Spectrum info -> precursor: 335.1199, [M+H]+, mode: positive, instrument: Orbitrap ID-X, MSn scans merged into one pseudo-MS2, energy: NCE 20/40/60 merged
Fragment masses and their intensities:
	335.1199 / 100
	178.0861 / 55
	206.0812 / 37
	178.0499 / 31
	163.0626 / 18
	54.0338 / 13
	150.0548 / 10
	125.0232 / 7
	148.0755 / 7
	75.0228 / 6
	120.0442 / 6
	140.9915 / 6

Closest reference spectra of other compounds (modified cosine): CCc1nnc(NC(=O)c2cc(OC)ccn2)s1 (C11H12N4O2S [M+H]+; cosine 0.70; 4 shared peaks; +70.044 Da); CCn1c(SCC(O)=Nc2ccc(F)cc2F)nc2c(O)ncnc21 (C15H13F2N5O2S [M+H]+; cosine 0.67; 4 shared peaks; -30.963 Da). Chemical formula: C17H16F2N2O3. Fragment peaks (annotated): 206.0812 C11H12NO3+, 178.0861 C10H12NO2+, 178.0499 C9H8NO3+. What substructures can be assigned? amide, methoxy, benzene ring, pyridine, aryl fluoride. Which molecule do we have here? N-(3,5-difluorophenyl)-8-methoxy-6-oxo-2,3,4,6-tetrahydro-1H-quinolizine-9-carboxamide. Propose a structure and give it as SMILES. COc1cc(=O)n2c(c1C(=O)Nc1cc(F)cc(F)c1)CCCC2.
